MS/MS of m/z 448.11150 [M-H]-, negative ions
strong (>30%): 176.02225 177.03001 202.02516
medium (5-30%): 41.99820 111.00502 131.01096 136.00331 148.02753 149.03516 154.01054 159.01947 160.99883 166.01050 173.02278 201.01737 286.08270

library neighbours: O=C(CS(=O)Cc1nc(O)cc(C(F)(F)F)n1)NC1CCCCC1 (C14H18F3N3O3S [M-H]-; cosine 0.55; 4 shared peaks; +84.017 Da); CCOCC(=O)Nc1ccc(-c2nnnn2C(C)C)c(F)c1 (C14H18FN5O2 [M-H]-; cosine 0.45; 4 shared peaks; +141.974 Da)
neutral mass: 449.1199
candidate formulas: C13H22F3N5O7S (-1.0 ppm), C12H23ClF6N5O2P (+1.3 ppm), C21H18F3N3O5 (-2.4 ppm), C18H21FN7O2PS (-2.5 ppm), C16H25Cl2N7O2S (+4.5 ppm); 143 CHNOPSFCl formulas within 5 ppm
formula: C21H18F3N3O5
fragments: 202.02516 C9H4N3O3-; 177.03001 C8H5N2O3-; 176.02225 C8H4N2O3-
name: Bictegravir
smiles: O=C(NCc1c(F)cc(F)cc1F)c1cn2c(c(O)c1=O)C(=O)N1C3CCC(C3)OC1C2
instrument: Orbitrap ID-X
collision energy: NCE 60
